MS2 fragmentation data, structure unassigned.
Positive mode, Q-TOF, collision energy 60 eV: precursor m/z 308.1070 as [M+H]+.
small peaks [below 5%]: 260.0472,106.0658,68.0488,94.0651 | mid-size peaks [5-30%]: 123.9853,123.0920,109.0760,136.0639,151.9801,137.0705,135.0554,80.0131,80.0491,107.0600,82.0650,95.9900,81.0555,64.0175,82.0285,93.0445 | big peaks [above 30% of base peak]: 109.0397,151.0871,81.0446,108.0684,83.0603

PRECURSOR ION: C14H18N3O3S+
FRAGMENTS: 151.0871 C8H11N2O+, 109.0397 C5H5N2O+, 108.0684 C6H8N2+, 83.0603 C4H7N2+, 81.0446 C4H5N2+
FORMULA: C14H17N3O3S
RDBE: 8
GROUPS: ester; amide; methoxy; thiophene; pyrazole
NAME: methyl 5-[1-methyl-3-(propan-2-yl)-1H-pyrazole-5-amido]thiophene-3-carboxylate
SMILES: COC(=O)c1csc(NC(=O)c2cc(C(C)C)nn2C)c1
